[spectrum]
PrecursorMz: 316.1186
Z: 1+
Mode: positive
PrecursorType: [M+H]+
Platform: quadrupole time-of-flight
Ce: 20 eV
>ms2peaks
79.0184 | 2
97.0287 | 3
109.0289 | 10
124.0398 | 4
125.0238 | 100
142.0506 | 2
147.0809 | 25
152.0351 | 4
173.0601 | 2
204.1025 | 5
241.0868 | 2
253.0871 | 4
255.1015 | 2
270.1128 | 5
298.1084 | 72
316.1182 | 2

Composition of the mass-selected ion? C17H18NO5+. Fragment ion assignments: 298.1084 C17H16NO4+; 147.0809 C10H11O+; 125.0238 C6H5O3+. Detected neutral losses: H2O (water) to 298.1084. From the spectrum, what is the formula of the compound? C17H17NO5. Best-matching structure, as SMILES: O=C(NCc1ccc(C(=O)O)o1)C1Cc2cc(C)c(C)cc2O1.
